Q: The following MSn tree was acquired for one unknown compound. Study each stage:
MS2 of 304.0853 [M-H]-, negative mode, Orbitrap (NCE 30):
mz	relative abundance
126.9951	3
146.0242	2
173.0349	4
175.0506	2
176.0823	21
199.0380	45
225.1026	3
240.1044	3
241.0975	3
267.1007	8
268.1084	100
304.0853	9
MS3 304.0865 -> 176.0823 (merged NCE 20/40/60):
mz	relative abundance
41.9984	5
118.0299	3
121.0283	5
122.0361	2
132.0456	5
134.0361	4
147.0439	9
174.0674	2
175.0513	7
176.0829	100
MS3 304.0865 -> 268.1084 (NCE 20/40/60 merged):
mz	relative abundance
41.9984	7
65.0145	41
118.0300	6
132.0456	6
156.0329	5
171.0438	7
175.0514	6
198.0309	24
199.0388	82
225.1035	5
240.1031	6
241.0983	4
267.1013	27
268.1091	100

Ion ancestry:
C15H15ClN3O2- -(C6H5ClO)-> C9H10N3O-
C15H15ClN3O2- -(ClH)-> C15H14N3O2-
{"formula": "C15H16ClN3O2", "smiles": "O=C(Nc1cc(C2CCCC2)[nH]n1)c1cc(O)ccc1Cl"}
